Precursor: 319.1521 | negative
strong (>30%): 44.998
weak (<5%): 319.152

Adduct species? [M+HCOO]-
Elemental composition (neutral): C13H18N6O
Rings/DBs: 8
Propose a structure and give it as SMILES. CC(C)(NC(N)=O)c1cn(CCc2cccnc2)nn1
Which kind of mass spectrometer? Orbitrap ID-X
Energy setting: stepped or merged NCE 15/20/60
